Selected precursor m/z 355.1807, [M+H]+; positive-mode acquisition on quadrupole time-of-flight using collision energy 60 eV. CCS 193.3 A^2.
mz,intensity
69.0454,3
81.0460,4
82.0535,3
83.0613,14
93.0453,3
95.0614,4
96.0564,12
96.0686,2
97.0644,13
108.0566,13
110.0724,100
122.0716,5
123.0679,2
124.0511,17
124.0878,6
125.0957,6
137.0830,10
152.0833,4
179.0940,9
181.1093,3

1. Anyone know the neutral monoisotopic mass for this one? 354.1726
2. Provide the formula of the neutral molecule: C16H26N4O3S
3. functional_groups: lactam; sulfonamide; piperazine; pyrazole
4. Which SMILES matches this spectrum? Cn1cc(N2CCN(S(=O)(=O)CC3(C)CCCCC3)CC2=O)cn1
